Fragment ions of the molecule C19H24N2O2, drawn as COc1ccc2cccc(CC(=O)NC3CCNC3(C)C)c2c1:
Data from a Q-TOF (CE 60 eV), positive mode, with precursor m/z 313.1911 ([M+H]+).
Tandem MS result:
(171.081,1.00), (128.062,0.50), (156.058,0.18), (141.070,0.06), (86.097,0.06), (98.097,0.04), (82.065,0.03), (127.055,0.02), (115.055,0.02)
